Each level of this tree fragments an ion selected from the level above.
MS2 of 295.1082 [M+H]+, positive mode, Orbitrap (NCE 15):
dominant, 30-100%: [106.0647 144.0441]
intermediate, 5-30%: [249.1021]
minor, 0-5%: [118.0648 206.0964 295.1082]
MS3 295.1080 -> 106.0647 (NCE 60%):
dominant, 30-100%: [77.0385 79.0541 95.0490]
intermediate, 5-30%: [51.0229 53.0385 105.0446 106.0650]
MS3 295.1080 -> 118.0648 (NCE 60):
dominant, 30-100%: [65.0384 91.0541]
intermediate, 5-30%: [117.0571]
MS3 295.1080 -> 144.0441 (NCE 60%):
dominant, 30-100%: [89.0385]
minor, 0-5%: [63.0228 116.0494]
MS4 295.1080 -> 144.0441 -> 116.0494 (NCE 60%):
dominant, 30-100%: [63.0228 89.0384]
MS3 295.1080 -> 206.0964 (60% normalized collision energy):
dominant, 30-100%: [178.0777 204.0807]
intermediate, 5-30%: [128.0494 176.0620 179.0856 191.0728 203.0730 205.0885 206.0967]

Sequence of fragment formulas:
C17H15N2O3+ -(C10H7NO3)-> C7H8N+
C17H15N2O3+ -(C9H7NO3)-> C8H8N+
C17H15N2O3+ -(C8H9NO2)-> C9H6NO+ -(CO)-> C8H6N+
formula	C17H14N2O3
smiles	c1ccccc1C(NC(=O)c1cc2ccccc2[nH]1)C(=O)O
